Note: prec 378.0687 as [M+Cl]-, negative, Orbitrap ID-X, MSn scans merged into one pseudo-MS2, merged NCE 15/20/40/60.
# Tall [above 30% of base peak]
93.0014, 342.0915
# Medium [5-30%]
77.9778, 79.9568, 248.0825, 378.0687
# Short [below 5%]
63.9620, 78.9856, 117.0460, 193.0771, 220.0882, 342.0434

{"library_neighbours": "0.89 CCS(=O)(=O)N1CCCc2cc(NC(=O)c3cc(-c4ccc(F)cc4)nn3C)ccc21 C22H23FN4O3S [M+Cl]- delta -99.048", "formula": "C17H17N3O3S", "fragments": "342.0915 C17H16N3O3S-; 248.0825 C15H10N3O-; 93.0014 C2H5O2S-", "smiles": "c1(CNC(=O)CS(C)(=O)=O)ccc(-n2cnc3ccccc32)cc1"}
